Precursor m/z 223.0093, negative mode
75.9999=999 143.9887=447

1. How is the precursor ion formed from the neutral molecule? [M-H]-
2. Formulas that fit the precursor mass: C7H7ClF2N2O2 (+0.7 ppm), C12H10Cl2 (+2.8 ppm), C5H3F3N4O3 (+3.8 ppm); 11 CHNOPSFCl formulas within 5 ppm
3. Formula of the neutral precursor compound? C7H7ClF2N2O2
4. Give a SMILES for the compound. Cc1c(Cl)c(C(F)F)nn1CC(=O)O
5. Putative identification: [4-chloro-3-(difluoromethyl)-5-methyl-1H-pyrazol-1-yl]acetic acid
6. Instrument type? Orbitrap ID-X
7. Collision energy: 60% (normalized)
